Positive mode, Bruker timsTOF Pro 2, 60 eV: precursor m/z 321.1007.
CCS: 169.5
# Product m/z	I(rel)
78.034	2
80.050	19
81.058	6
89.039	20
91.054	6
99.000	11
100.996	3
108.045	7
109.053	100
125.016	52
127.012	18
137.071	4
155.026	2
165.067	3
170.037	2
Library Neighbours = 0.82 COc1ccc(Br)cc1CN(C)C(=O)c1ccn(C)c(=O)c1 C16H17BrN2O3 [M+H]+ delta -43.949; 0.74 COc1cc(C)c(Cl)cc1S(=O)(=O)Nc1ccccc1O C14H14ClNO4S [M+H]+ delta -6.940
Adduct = [M+H]+
Neutral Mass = 320.0928
Candidate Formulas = C11H20ClF3N2OS (-0.9 ppm), C16H17ClN2O3 (+2.0 ppm), C10H18ClN6O2P (+5.3 ppm); 75 CHNOPSFCl formulas within 10 ppm
Formula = C16H17ClN2O3
Smiles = c1cc(C(=O)N(C)Cc2cc(Cl)ccc2OC)cc(=O)n1C
Name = N-[(5-chloro-2-methoxyphenyl)methyl]-N,1-dimethyl-2-oxo-1,2-dihydropyridine-4-carboxamide
